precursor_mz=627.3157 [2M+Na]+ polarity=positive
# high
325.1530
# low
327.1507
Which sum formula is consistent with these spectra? C17H22N2O3. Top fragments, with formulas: 325.1530 C17H22N2NaO3+. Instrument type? Bruker timsTOF Pro 2. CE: 60 eV. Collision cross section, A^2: 241.7.
